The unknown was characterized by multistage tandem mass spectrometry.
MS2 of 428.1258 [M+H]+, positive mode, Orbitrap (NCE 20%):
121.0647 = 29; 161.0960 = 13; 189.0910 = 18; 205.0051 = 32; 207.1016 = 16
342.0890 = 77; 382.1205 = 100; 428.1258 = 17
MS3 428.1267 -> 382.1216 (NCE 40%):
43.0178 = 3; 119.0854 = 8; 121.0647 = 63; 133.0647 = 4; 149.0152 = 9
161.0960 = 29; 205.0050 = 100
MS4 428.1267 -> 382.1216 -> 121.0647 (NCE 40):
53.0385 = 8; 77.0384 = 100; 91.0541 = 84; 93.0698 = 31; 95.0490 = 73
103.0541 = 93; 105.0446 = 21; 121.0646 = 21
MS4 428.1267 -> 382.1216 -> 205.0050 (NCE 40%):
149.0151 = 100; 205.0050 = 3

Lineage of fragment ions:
C23H23ClNO5+ -(CH2O2)-> C22H21ClNO3+ -(C14H12ClNO2)-> C8H9O+
C23H23ClNO5+ -(CH2O2)-> C22H21ClNO3+ -(C11H15NO)-> C11H6ClO2+
Molecular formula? C23H22ClNO5. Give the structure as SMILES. CC(C)(Oc1ccc(CCNC(=O)c2ccc(-c3ccc(Cl)cc3)o2)cc1)C(=O)O. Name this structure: 2-[4-(2-{[5-(4-chlorophenyl)-2-furoyl]amino}ethyl)phenoxy]-2-methylpropanoic acid.
